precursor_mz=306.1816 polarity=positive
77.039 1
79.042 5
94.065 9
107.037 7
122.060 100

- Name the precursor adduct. [M+H]+
- Based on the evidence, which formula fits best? C16H23N3O3
- Write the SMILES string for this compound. CCc1[nH]ccc1C(=O)NC1CCC(=O)NC1C1CCCO1
- Identify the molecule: 2-ethyl-N-[(2S,3S)-6-oxo-2-(oxolan-2-yl)piperidin-3-yl]-1H-pyrrole-3-carboxamide
- MS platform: Bruker timsTOF Pro 2
- Which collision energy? stepped 20/40/60 eV
- CCS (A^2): 175.2
